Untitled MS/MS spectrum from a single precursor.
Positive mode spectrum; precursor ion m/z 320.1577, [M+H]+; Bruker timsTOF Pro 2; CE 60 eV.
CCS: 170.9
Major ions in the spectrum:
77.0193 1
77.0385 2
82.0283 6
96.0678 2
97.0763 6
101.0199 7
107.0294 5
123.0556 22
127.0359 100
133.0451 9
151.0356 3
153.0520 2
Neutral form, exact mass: 319.1496
Assign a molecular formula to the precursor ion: C17H20F2N3O+
Which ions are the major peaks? 133.0451 C9H6F+, 127.0359 C7H5F2+, 123.0556 C6H7N2O+, 107.0294 C7H4F+, 97.0763 C5H9N2+
Propose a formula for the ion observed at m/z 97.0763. C5H9N2+
From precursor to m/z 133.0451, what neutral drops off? C8H14FN3O
Chemical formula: C17H19F2N3O
Total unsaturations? 9
What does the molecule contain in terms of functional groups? amide, benzene ring, pyrazole, aryl fluoride
Canonical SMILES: Cc1nn(C)cc1C(=O)NCC1(c2c(F)cccc2F)CCC1
